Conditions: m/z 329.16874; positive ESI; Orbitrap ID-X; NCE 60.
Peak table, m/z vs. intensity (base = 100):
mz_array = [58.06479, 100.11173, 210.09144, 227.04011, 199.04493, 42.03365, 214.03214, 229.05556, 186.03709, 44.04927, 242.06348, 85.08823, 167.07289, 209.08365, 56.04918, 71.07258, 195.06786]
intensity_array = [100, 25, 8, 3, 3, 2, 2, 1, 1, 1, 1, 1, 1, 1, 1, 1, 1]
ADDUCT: [M+H]+
CANDIDATE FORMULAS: C19H24N2OS (+1.6 ppm), C9H22F2N8OS (+2.8 ppm), C17H26FO3P (+3.4 ppm), C10H25ClN6O4 (-3.4 ppm); 20 CHNOPSFCl formulas within 5 ppm
FORMULA: C19H24N2OS
FRAGMENTS: 227.04011 C13H9NOS+; 210.09144 C14H12NO+; 199.04493 C12H9NS+; 100.11173 C6H14N+; 58.06479 C3H8N+
CLASS: Phenothiazines
SMILES: COc1ccc2c(c1)N(CC(C)CN(C)C)c1ccccc1S2
NAME: Levomepromazine
